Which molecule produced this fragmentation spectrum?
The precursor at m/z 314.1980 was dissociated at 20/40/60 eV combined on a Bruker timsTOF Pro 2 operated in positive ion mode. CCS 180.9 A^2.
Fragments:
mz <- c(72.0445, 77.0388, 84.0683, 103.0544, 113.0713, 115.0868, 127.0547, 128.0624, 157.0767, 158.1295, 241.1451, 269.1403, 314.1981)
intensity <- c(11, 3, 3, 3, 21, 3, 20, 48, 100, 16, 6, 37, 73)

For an [M+H]+ ion, the uncharged species has mass 314.1980 - 1.0073 = 313.1907 Da.
Entry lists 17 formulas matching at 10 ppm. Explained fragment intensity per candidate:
C17H23N5O +1.5 ppm, 100%
C14H24FN5O2 -2.2 ppm, 40%
C9H27N7O3S +3.6 ppm, 28%
C15H28N3O2P -3.8 ppm, 40%
In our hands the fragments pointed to C17H23N5O: +1.5 ppm, RDBE 9.
Observed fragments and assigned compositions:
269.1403 C15H17N4O+, loss of dimethylamine or ethylamine (C2H7N)
158.1295 C7H16N3O+, loss of C10H8N2
157.0767 C10H9N2+, loss of C7H15N3O
113.0713 C5H9N2O+, loss of C12H15N3
72.0445 C3H6NO+, loss of C14H18N4
The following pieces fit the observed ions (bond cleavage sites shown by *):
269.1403 *C(=O)N1CCN(Cc2cc(-c3ccccc3)[nH]n2)CC1
158.1295 *N1CCN(C(=O)N(C)C)CC1
157.0767 *Cc1cc(-c2ccccc2)[nH]n1
72.0445 *C(=O)N(C)C
What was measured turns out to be CN(C)C(=O)N1CCN(Cc2cc(-c3ccccc3)[nH]n2)CC1, i.e. C17H23N5O.
